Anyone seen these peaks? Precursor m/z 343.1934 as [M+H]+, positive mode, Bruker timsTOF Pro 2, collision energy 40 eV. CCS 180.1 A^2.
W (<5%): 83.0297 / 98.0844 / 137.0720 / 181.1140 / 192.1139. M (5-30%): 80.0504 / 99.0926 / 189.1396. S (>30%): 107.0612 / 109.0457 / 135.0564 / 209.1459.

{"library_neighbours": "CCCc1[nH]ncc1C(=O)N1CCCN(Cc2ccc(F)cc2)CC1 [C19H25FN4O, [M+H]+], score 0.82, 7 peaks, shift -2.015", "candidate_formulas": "C21H27ClN2 (-0.4 ppm), C13H31ClN4O2S (+1.5 ppm), C19H23FN4O (+1.6 ppm), C17H28FN2O2P (-3.3 ppm), C18H27FO5 (+5.5 ppm); 43 CHNOPSFCl formulas within 10 ppm", "formula": "C19H23FN4O", "precursor_ion": "C19H24FN4O+", "fragments": "209.1459 C12H18FN2+; 135.0564 C7H7N2O+; 109.0457 C7H6F+", "diagnostic_ions": "109.0457 = fluorobenzyl", "smiles": "C1CCN(C(=O)c2c[nH]nc2C2CC2)CCN1Cc1ccc(F)cc1", "name": "1-(3-cyclopropyl-1H-pyrazole-4-carbonyl)-4-[(4-fluorophenyl)methyl]-1,4-diazepane"}
